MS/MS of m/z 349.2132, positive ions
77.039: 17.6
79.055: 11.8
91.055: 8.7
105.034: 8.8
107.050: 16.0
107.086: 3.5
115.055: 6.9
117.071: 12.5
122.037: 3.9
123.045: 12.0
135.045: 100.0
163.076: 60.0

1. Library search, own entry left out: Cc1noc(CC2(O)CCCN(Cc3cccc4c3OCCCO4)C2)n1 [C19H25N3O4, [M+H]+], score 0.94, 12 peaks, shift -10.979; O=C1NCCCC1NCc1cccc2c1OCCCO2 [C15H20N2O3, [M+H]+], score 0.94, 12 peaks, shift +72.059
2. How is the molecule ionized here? [M+H]+
3. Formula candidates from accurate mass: C19H28N2O4 (+2.9 ppm), C19H31ClF2O (+8.0 ppm), C18H31F2O2P (+8.5 ppm); 31 CHNOPSFCl formulas within 10 ppm
4. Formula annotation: C19H28N2O4
5. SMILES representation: CC(C)(NCc1cccc2c1OCCCO2)C(=O)N1CCC(O)CC1
6. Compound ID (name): 2-{[(3,4-dihydro-2H-1,5-benzodioxepin-6-yl)methyl]amino}-1-(4-hydroxypiperidin-1-yl)-2-methylpropan-1-one
7. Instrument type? Bruker timsTOF Pro 2
8. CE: 60 eV
9. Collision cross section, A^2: 187.5
